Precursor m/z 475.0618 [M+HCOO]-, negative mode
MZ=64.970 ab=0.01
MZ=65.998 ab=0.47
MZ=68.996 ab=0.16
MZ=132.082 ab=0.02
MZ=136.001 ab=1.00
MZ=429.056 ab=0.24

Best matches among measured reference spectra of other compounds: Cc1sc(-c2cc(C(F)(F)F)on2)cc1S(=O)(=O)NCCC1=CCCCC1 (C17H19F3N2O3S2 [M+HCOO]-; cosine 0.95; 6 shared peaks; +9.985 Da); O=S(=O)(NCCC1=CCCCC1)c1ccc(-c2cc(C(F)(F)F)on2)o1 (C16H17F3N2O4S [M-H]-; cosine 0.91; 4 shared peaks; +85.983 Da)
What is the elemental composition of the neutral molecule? C18H17F3N2O3S2
Give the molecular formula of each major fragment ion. 429.056 C18H16F3N2O3S2-; 136.001 C4HF3NO-; 65.998 C3NO-
Which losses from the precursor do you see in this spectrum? CH2O2 (formic acid from the adduct) to 429.056
Substance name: 2-methyl-N-(2-phenylpropyl)-5-[5-(trifluoromethyl)-1,2-oxazol-3-yl]thiophene-3-sulfonamide
Candidate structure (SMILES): Cc1sc(-c2cc(C(F)(F)F)on2)cc1S(=O)(=O)NCC(C)c1ccccc1
Instrument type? Orbitrap ID-X, MSn scans merged into one pseudo-MS2
Which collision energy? NCE 15/20/40/60 merged
